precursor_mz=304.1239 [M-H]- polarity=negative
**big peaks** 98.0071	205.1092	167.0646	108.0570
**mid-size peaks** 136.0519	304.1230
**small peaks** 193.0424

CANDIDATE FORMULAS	C14H19N5OS (+0.5 ppm), C9H22F2N3O4P (-1.4 ppm), C8H22Cl2FN7 (+4.6 ppm); 27 CHNOPSFCl formulas within 10 ppm
FORMULA	C14H19N5OS
RDBE	8
SMILES	Cc1csc(C(NC(=O)NCc2ccnn2C)C2CC2)n1
INSTRUMENT	Bruker timsTOF Pro 2
COLLISION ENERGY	20 eV
CCS	176.1
